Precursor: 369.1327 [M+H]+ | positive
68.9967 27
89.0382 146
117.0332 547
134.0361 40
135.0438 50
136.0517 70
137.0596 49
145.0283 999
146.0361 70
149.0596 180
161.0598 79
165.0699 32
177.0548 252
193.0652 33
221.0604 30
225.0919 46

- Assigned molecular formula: C21H20O6
- Fragment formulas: 177.0548 C10H9O3+, 145.0283 C9H5O2+, 117.0332 C8H5O+
- Likely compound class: Diarylheptanoids / Linear diarylheptanoids
- Biosynthetic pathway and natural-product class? Shikimates and Phenylpropanoids > Diarylheptanoids
- What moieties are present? ketone; phenol; methoxy; benzene ring
- Name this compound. curcumin
- Resolved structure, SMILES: COc1cc(C=CC(=O)CC(=O)C=Cc2ccc(O)c(OC)c2)ccc1O
- Natural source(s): Curcuma longa, Curcuma xanthorrhiza and 13 more
- Instrument: Orbitrap ID-X
- CE: NCE 60%
